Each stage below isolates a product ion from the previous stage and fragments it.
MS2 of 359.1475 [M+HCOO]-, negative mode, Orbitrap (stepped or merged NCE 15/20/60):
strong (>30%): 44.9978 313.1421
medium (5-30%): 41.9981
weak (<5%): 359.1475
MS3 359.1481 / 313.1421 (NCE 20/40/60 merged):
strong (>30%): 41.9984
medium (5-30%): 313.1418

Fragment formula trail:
C16H19N6O4-, minus CH2O2 gives C15H17N6O2-
Formula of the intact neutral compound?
C15H18N6O2
Any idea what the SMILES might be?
NC(=O)c1ccc(C(=O)N2CCCC(Cn3ccnn3)C2)nc1
